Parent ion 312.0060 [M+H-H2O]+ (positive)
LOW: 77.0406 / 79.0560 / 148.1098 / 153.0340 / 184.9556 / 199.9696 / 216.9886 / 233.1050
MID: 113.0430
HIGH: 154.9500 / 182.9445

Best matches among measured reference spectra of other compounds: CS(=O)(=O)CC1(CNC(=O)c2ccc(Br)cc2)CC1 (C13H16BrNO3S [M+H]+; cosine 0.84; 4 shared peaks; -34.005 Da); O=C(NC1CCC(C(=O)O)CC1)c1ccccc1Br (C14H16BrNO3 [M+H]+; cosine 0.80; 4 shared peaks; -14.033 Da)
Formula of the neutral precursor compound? C13H16BrNO2S
Which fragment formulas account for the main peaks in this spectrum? 199.9696 C7H7BrNO+; 182.9445 C7H4BrO+; 154.9500 C6H4Br+; 113.0430 C6H9S+; 77.0406 C3H9S+
Give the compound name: 2-bromo-N-[(4-hydroxythian-4-yl)methyl]benzamide
Any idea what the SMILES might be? O=C(NCC1(O)CCSCC1)c1ccccc1Br
MS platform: Bruker timsTOF Pro 2
Collision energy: 20/40/60 eV combined
Collision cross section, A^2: 164.3
